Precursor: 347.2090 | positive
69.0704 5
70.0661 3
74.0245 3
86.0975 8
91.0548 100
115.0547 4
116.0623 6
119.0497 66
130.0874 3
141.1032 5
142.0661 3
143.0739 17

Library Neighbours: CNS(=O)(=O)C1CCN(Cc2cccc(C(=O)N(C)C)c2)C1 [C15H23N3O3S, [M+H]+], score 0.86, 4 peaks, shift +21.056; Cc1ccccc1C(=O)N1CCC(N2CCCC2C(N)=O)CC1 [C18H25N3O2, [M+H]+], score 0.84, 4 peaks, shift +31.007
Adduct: [M+H]+
Neutral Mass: 346.2005
Formula: C18H26N4O3
Fragments: 141.1032 C7H13N2O+; 91.0548 C7H7+; 86.0975 C5H12N+
Name: 3-(1-ethoxy-3-methylbutan-2-yl)-1-{[5-(2-methylphenyl)-1,2,4-oxadiazol-3-yl]methyl}urea
Smiles: CCOCC(NC(=O)NCc1noc(-c2ccccc2C)n1)C(C)C
Instrument: Bruker timsTOF Pro 2
Collision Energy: 60 eV
